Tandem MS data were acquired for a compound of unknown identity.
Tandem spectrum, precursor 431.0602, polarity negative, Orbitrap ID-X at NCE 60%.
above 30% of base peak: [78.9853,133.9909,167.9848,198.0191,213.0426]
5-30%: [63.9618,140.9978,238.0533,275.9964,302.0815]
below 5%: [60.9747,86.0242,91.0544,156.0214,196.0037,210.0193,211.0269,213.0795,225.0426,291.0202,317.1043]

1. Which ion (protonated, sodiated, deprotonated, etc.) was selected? [M+Cl]-
2. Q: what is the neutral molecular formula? C18H21ClN2O4S
3. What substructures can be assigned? amide; methoxy; sulfonamide; benzene ring; aryl chloride
4. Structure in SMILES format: COc1ccc(NC(=O)CN(CCc2ccccc2)S(C)(=O)=O)cc1Cl
5. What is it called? N-(3-chloro-4-methoxyphenyl)-2-[(methylsulfonyl)(2-phenylethyl)amino]acetamide
